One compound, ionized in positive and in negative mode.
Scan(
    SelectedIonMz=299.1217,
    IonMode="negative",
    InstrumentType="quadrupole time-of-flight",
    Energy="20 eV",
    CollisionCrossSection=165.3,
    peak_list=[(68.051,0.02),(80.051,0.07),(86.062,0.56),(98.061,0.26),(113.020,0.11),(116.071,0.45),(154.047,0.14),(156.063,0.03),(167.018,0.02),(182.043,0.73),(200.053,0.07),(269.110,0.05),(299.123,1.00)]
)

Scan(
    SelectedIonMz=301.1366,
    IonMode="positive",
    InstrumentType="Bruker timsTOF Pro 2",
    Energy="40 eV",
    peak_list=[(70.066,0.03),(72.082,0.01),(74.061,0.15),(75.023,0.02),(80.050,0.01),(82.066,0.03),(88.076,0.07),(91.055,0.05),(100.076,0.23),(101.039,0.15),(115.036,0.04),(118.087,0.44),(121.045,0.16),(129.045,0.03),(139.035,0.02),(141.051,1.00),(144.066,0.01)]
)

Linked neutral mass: 300.1290 from 299.1217 as [M-H]-, 300.1293 from 301.1366 as [M+H]+
- Give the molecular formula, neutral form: C14H18F2N2O3
- Key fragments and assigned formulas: from the [M-H]- precursor, 182.043 C9H6F2NO-, 154.047 C8H6F2N-, 116.071 C5H10NO2-, 98.061 C5H8NO-, 86.062 C4H8NO-
- Propose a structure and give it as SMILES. CC(NC(=O)N1CCOC(CO)C1)c1ccc(F)c(F)c1
